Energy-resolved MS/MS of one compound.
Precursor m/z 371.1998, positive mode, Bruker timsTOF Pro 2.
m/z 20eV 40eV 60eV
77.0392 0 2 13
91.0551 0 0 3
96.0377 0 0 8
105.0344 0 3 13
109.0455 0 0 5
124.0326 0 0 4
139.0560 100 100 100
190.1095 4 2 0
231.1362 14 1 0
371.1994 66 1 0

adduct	[M+H]+
fragments	139.0560 C8H8FO+, 105.0344 C7H5O+
formula	C19H23FN6O
smiles	CCn1cnc2c(N3CCN(Cc4ccc(OC)c(F)c4)CC3)ncnc21
